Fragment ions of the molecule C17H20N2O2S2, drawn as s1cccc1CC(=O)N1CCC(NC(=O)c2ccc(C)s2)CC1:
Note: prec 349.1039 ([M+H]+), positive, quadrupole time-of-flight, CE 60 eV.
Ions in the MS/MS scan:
97.0108 | 30% C5H5S+
125.0061 | 100% C6H5OS+
127.0020 | 5%
Collision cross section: 181.5
